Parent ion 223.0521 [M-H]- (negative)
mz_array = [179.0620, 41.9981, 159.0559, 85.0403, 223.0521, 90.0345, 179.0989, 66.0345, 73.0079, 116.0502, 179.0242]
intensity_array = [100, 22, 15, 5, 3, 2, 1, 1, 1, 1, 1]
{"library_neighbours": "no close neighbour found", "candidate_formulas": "C6H8N8S (+0.5 ppm), C8H11F3N2S (-0.6 ppm), C7H14Cl2N4 (-0.8 ppm), C10H9FN2O3 (-1.5 ppm), C11H13O3P (-3.8 ppm); 8 CHNOPSFCl formulas within 5 ppm", "formula": "C10H9FN2O3", "fragments": "179.0620 C9H8FN2O-; 159.0559 C9H7N2O-; 41.9981 CNO-", "smiles": "C1CN(c2ccc(F)c(C(=O)O)c2)C(=O)N1", "instrument": "Orbitrap ID-X", "collision_energy": "NCE 15/20/60 merged"}
